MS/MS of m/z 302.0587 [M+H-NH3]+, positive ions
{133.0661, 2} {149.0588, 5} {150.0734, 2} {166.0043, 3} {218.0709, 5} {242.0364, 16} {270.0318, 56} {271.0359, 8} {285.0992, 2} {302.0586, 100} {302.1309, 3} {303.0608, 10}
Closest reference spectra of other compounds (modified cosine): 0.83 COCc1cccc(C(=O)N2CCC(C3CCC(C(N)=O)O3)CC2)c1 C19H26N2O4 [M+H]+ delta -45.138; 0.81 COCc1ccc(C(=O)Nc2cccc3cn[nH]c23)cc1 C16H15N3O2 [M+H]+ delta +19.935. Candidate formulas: C8H13F3N4O6 (-2.3 ppm), C16H15ClN2O3 (+2.7 ppm), C10H22O7S2 (-8.6 ppm); 77 CHNOPSFCl formulas within 10 ppm. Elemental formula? C16H15ClN2O3. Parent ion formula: C16H13ClNO3+. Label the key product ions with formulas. 270.0318 C15H9ClNO2+; 242.0364 C14H9ClNO+; 166.0043 C8H5ClNO+; 149.0588 C9H9O2+. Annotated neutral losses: CH4O (methanol) to 270.0318. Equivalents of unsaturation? 10. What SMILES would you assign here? COC(=O)c1cccc(CNc2cc(Cl)ccc2C(N)=O)c1. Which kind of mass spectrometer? Bruker timsTOF Pro 2. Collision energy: 20 eV. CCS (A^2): 171.8.
